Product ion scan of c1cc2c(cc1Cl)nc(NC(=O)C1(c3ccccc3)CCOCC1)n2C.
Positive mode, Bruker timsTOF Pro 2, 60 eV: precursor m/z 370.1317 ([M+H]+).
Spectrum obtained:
ion at 77.0386, 60 <C6H5+>
ion at 79.0541, 36 <C6H7+>
ion at 83.0487, 34 <C5H7O+>
ion at 91.0543, 1000 <C7H7+>
ion at 103.0544, 388 <C8H7+>
ion at 105.0700, 332 <C8H9+>
ion at 115.0545, 114 <C9H7+>
ion at 116.0621, 92 <C9H8+>
ion at 117.0702, 233 <C9H9+>
ion at 127.0544, 49 <C10H7+>
ion at 128.0622, 223 <C10H8+>
ion at 131.0861, 409 <C10H11+>
ion at 143.0857, 98 <C11H11+>
ion at 147.0793, 85 <C10H11O+>
ion at 167.0250, 82
ion at 182.0486, 121 <C8H9ClN3+>
Collision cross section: 189.2
